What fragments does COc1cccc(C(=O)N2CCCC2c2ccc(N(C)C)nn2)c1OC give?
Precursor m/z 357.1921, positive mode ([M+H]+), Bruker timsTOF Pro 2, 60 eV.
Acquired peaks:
# big peaks (above 30% of base peak)
77.039 [C6H5+] 121.029 [C7H5O2+] 122.037 132.069 [C8H8N2+] 161.095 165.055 [C9H9O3+] 176.119 [C10H14N3+]
# mid-size peaks (5-30%)
79.055 [C6H7+] 106.066 [C7H8N+] 118.053 [C7H6N2+] 131.061 [C8H7N2+] 132.082 [C9H10N+] 133.077 [C8H9N2+] 150.032 160.087 [C9H10N3+] 174.103 [C10H12N3+]
CCS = 185.0
